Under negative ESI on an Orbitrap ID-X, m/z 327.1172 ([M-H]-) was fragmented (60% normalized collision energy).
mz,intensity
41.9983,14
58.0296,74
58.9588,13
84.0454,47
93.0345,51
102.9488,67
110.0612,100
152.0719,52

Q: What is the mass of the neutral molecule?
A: 328.1245
Q: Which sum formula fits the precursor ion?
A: C18H19N2O2S-
Q: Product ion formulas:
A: 152.0719 C8H10NO2-, 110.0612 C6H8NO-, 58.0296 C2H4NO-
Q: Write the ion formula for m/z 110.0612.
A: C6H8NO-
Q: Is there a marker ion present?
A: 41.9983 = cyanate
Q: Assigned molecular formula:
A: C18H20N2O2S
Q: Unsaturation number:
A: 10
Q: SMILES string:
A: c1(CSCCC(=O)NCc2ccc(C)o2)c[nH]c2ccccc12
Q: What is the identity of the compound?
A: 3-[(1H-indol-3-ylmethyl)sulfanyl]-N-[(5-methyl-2-furyl)methyl]propanamide
